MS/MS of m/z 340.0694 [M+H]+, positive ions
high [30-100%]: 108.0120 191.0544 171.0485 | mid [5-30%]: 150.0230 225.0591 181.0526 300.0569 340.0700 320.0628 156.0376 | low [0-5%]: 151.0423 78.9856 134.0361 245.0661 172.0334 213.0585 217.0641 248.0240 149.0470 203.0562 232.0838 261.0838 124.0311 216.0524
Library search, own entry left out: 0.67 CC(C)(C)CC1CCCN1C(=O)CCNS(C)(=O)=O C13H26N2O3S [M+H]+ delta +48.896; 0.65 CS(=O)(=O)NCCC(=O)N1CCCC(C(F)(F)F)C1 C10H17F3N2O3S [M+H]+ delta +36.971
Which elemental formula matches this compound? C10H12F3N5O3S
Identify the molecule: N-(2-{3-[1-methyl-3-(trifluoromethyl)-1H-pyrazol-4-yl]-1,2,4-oxadiazol-5-yl}ethyl)methanesulfonamide
Molecular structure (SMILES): c1(-c2cn(C)nc2C(F)(F)F)noc(CCNS(C)(=O)=O)n1
Which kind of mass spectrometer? Bruker timsTOF Pro 2
CE: 20/40/60 eV combined
CCS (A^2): 166.3
